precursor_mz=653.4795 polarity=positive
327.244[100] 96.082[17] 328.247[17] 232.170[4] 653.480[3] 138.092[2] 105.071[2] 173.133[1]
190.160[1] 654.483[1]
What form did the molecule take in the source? [2M+H]+. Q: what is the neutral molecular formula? C21H30N2O. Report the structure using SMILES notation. Cc1cccc(C2(CNC(=O)C3CC34CCCNC4)CCCC2)c1. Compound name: N-{[1-(3-methylphenyl)cyclopentyl]methyl}-5-azaspiro[2.5]octane-1-carboxamide. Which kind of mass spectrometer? Bruker timsTOF Pro 2. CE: 20/40/60 eV combined. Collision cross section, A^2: 272.7.
